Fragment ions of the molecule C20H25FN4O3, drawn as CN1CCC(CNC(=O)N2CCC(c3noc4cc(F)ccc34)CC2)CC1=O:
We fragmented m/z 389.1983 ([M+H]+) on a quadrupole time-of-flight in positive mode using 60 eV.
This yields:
+++ (30-100%): 94.0653; 95.0729; 138.0358; 149.0406; 150.0362; 156.0819; 159.0611; 163.0560; 169.0980; 175.0559; 176.0637; 188.0516; 204.0830; 221.1090
++ (5-30%): 162.0479; 178.0673
